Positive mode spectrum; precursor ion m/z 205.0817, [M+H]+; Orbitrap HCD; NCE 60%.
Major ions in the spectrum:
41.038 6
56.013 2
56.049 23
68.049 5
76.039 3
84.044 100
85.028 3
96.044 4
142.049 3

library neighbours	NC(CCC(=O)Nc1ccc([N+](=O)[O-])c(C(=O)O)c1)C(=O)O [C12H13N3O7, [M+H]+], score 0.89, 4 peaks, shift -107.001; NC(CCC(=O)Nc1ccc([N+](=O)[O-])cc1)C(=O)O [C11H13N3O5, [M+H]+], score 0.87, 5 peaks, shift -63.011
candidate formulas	C7H12N2O5 (-1.0 ppm), C10H17ClS (+2.3 ppm), C13H10F2 (-3.1 ppm)
formula	C7H12N2O5
fragments	96.044 C5H6NO+; 85.028 C4H5O2+; 84.044 C4H6NO+; 68.049 C4H6N+; 56.049 C3H6N+; 41.038 C3H5+
np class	Amino acids and Peptides / Small peptides
smiles	NC(CCC(=O)NCC(=O)O)C(=O)O
name	gamma-Glu-Gly
reported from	Dietes robinsoniana, Dietes iridioides, among others
